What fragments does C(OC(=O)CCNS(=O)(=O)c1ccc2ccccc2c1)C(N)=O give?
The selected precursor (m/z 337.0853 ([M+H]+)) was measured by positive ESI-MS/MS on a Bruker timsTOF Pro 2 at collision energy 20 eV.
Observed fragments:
ProductMz: 127.0547,153.0513,191.0162,220.0443,262.0528,320.0585,321.0874
Abund: 8.5,7.9,36.0,100.0,12.4,14.7,16.3
annotation: C10H7+,-,C10H7O2S+,C11H10NO2S+,C13H12NO3S+,C15H14NO5S+,-
CCS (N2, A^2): 242.5
